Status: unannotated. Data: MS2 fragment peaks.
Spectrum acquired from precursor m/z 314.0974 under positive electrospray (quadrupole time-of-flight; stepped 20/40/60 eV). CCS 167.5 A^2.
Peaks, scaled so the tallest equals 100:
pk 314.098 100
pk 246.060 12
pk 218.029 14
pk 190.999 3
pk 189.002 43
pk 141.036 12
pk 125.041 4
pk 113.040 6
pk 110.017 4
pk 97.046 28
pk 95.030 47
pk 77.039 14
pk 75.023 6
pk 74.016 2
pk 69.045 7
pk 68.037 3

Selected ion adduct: [M+H]+
Based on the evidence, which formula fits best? C13H16FN3O3S
Any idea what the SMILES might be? COc1ccc(F)cc1S(=O)(=O)NCCCn1ccnc1
Give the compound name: 5-fluoro-N-[3-(1H-imidazol-1-yl)propyl]-2-methoxybenzene-1-sulfonamide
